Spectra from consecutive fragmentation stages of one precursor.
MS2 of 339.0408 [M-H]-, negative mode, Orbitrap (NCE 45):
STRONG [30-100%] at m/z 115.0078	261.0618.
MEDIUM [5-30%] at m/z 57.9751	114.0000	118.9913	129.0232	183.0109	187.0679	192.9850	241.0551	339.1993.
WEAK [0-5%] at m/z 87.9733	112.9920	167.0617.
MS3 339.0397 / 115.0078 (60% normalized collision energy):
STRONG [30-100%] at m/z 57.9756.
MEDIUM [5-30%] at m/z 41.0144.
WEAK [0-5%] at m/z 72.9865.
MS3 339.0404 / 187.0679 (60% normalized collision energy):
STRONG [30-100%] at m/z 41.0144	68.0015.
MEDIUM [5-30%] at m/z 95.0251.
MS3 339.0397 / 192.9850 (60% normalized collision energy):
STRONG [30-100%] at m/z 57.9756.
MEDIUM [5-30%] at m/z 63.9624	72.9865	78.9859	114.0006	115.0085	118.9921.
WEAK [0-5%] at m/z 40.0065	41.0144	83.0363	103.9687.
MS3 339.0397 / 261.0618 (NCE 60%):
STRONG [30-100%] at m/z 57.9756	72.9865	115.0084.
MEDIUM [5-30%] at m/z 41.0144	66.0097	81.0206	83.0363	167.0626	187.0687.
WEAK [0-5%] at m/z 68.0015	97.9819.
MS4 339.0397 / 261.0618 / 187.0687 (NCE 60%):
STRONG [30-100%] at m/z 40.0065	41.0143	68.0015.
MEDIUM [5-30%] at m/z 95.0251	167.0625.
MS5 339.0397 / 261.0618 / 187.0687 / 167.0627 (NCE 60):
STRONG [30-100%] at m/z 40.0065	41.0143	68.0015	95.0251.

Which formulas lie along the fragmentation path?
C10H13F2N4O3S2-, minus C8H10F2O3S gives C2H3N4S-
C10H13F2N4O3S2-, minus C7H8F2O gives C3H5N4O2S2-
C10H13F2N4O3S2-, minus CH2O2S gives C9H11F2N4OS-
What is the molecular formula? C10H14F2N4O3S2. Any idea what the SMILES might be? CS(=O)(=O)Nc1nnc(NC(=O)C2CCCC(F)(F)C2)s1.
